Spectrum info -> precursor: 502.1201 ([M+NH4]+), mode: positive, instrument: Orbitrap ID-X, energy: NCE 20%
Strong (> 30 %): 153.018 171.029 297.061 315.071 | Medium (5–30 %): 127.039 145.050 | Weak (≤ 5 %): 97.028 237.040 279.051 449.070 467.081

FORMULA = C20H20O14
FRAGMENTS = 315.071 C13H15O9+; 171.029 C7H7O5+; 153.018 C7H5O4+
CLASS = Phenylpropanoids and polyketides > Tannins
SMILES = O=C(OCC1OC(OC(=O)c2cc(O)c(O)c(O)c2)C(O)C(O)C1O)c1cc(O)c(O)c(O)c1
REPORTED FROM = Phyllanthus emblica, Terminalia chebula, Vachellia tortilis and 5 more
